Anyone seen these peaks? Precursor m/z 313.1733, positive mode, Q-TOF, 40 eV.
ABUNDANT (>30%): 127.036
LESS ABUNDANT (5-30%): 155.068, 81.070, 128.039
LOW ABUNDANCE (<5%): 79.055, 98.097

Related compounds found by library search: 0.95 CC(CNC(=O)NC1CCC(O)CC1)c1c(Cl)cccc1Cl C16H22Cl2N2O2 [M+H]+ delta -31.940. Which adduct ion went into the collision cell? [M+H]+. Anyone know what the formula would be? C16H22F2N2O2. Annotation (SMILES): CC(CNC(=O)NC1CCC(O)CC1)c1ccc(F)c(F)c1.
